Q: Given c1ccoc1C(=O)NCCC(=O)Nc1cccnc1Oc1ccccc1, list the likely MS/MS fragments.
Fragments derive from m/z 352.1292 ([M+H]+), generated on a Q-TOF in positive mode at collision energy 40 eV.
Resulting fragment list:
peak_mz, Height [%], ion
93.0450, 2.6, C5H5N2+
95.0134, 100.0, C5H3O2+
112.0400, 16.3, C5H6NO2+
124.0401, 38.0, C6H6NO2+
159.0925, 2.4, C10H11N2+
166.0504, 4.4, C8H8NO3+
169.0760, 4.5, C11H9N2+
187.0872, 63.9, C11H11N2O+
223.0863, 3.8, C14H11N2O+
CCS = 183.3
